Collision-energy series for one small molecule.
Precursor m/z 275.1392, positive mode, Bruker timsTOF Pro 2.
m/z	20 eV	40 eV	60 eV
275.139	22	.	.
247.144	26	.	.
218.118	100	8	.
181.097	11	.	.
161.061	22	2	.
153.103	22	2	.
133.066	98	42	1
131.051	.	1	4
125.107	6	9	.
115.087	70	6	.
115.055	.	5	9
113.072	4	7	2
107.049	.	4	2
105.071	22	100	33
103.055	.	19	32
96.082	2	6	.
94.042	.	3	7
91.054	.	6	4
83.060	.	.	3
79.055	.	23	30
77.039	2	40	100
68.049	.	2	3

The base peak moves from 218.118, C13H16NO2+, at the lowest energy to 77.039, C6H5+, at the highest.
1. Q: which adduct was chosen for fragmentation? [M+H]+
2. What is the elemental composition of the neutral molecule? C15H18N2O3
3. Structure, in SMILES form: C1(=O)CN(C(=O)C2(Oc3ccccc3)CC2)CC(C)N1
